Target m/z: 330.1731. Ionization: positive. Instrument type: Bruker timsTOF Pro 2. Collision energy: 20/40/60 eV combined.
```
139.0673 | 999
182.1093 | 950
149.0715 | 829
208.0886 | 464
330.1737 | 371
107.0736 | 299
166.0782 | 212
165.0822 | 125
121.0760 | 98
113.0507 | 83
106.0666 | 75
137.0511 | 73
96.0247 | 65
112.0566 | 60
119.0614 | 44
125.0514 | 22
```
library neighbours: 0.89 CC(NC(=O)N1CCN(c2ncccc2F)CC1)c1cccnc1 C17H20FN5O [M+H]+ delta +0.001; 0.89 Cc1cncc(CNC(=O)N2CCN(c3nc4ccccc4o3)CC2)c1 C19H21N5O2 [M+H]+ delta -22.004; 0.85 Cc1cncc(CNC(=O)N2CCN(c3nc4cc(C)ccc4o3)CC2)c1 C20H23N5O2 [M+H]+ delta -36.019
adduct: [M+H]+
formula: C17H20FN5O
groups: urea, pyridine, piperazine, aryl fluoride
smiles: Cc1cnccc1CNC(=O)N1CCN(c2ncccc2F)CC1
